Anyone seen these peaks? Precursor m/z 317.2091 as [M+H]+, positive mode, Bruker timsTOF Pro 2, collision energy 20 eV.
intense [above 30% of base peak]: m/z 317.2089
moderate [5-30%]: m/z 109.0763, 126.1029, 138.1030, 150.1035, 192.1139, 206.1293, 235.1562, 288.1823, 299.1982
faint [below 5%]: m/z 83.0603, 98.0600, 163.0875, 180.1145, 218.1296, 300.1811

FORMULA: C16H24N6O
SMILES: Cc1cnn(CCNC(=O)C2CNCC2c2cnn(C)c2C)c1
